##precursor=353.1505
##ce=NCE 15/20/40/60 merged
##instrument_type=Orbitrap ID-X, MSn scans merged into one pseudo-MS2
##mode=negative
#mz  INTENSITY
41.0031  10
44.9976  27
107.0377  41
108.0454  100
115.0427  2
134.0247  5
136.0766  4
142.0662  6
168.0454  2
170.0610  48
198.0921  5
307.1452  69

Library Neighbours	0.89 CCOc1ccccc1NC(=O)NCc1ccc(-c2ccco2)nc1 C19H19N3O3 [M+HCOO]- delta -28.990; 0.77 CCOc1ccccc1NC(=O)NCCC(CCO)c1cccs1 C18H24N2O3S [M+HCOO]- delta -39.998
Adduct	[M+HCOO]-
Formula	C19H20N2O2
Precursor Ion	C20H21N2O4-
Neutral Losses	CH2O2 (formic acid from the adduct) to 307.1452
Rdbe	11
Groups	amide, benzene ring, indole
Smiles	c1ccc(OCC)c(NC(=O)CCc2cccc3[nH]ccc23)c1
Name	N-(2-ETHOXYPHENYL)-3-(1H-INDOL-4-YL)PROPANAMIDE
